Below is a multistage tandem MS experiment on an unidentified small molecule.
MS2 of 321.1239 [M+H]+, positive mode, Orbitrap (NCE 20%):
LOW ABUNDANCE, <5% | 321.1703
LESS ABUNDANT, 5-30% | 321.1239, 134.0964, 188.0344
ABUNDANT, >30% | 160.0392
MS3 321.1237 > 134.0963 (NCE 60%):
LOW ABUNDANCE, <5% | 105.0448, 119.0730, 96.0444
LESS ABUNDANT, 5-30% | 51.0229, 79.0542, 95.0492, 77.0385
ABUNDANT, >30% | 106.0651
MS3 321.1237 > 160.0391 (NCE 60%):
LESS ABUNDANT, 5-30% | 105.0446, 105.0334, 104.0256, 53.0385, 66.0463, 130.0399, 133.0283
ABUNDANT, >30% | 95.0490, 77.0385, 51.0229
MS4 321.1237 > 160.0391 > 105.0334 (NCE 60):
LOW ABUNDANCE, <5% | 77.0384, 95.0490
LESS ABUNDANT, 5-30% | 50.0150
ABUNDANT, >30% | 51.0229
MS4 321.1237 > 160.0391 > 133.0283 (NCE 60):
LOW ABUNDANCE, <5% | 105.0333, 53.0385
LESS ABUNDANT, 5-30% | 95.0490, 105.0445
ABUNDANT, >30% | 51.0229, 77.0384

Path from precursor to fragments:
C19H17N2O3+ -(C10H5NO3)-> C9H12N+
C19H17N2O3+ -(C10H11NO)-> C9H6NO2+ -(C2HNO)-> C7H5O+
C19H17N2O3+ -(C10H11NO)-> C9H6NO2+ -(CHN)-> C8H5O2+
{"formula": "C19H16N2O3", "smiles": "O=C1c2ccccc2C(=O)N1CC(=O)N1CCCc2ccccc21"}
